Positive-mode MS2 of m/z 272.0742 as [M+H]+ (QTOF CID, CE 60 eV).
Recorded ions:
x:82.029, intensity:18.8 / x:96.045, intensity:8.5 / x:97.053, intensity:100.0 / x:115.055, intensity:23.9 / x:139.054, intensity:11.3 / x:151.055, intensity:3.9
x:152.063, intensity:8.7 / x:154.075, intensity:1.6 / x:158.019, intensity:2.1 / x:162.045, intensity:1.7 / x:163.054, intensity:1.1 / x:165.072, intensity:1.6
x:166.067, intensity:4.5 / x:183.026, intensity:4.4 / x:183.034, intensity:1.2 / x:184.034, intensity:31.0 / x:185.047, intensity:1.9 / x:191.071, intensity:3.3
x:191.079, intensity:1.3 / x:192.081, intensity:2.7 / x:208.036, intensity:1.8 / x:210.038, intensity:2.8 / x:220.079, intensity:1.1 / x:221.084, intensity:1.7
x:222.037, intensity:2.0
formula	C15H13NO2S
precursor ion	C15H14NO2S+
fragments	97.053 C5H7NO+; 96.045 C5H6NO+; 82.029 C4H4NO+
smiles	c1cccc2cc(S(=O)Cc3ncc(C)o3)ccc12
